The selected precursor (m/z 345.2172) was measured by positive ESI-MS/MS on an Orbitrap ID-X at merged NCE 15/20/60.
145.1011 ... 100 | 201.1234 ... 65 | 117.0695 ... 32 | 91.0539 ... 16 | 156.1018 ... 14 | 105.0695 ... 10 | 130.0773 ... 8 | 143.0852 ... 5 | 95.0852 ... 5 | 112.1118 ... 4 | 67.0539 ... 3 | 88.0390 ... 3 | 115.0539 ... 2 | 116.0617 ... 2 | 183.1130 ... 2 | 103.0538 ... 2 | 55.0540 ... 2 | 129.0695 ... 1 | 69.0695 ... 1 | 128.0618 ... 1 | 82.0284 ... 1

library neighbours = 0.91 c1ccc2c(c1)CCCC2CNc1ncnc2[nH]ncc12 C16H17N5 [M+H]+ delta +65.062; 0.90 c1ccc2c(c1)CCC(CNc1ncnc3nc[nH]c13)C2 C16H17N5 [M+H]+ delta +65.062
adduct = [M+H]+
formula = C20H28N2O3
fragments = 201.1234 C9H17N2O3+, 156.1018 C8H14NO2+, 145.1011 C11H13+, 143.0852 C11H11+, 130.0773 C10H10+, 117.0695 C9H9+, 105.0695 C8H9+, 91.0539 C7H7+
smiles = CC1CC(CO)CN(C(=O)C(=O)NC2CC(C)(C)c3ccccc32)C1
